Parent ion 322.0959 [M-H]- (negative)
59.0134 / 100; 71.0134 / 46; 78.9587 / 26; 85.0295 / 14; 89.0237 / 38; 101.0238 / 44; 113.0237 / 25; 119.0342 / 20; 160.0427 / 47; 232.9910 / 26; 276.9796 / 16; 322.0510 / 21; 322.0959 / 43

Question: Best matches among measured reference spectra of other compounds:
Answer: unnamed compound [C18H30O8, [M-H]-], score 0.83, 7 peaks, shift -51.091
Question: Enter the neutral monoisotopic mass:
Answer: 323.1039
Question: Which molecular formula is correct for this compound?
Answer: C12H21NO7S
Question: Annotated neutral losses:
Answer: C6H10O5 (an anhydrohexose) to 160.0427
Question: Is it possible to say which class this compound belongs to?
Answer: Fatty Acyls
Question: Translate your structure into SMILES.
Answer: OC1C(OCCNC(=O)C=CSC)OC(CO)C(O)C1O
Question: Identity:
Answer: Entadamide-a-beta-d-glucopyranoside
Question: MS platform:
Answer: Orbitrap ID-X
Question: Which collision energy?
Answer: NCE 20/30/60 merged
